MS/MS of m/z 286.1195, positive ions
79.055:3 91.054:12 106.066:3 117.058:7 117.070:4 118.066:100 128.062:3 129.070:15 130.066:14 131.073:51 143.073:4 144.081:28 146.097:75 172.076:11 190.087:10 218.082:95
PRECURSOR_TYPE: [M+H]+
Which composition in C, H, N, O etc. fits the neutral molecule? C15H15N3O3
Neutral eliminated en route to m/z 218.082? C3H4N2
What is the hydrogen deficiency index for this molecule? 10
Can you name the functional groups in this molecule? carboxylic acid, lactam, benzene ring, pyrazole
Give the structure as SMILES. O=C(O)C1CC(=O)N(c2cccc(Cn3cccn3)c2)C1
Which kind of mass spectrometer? Bruker timsTOF Pro 2
Which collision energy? 40 eV
CCS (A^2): 162.5
